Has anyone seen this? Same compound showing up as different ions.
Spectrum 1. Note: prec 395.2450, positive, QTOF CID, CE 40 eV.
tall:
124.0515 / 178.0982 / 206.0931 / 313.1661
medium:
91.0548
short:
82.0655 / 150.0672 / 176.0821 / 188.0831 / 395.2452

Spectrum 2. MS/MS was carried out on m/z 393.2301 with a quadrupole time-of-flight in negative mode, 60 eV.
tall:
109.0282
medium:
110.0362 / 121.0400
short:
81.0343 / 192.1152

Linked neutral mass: 394.2377 from 395.2450 as [M+H]+, 394.2374 from 393.2301 as [M-H]-
{"formula": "C23H30N4O2", "fragments": "from the [M-H]- precursor, 192.1152 C10H14N3O-, 121.0400 C6H5N2O-, 110.0362 C4H4N3O-", "smiles": "O=C(NCc1ccccc1)C1CCN(c2cncc(OCC3CCCC3)n2)CC1"}
